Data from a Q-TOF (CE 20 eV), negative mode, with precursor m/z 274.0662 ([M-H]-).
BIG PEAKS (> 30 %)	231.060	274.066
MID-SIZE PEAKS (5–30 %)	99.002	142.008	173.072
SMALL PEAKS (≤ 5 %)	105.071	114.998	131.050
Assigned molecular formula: C13H13N3O2S. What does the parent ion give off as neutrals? CHNO (isocyanic acid) to 231.060. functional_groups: amide; benzene ring; thiazole. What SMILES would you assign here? Cc1ccccc1CC(=O)Nc1nc(C(N)=O)cs1.
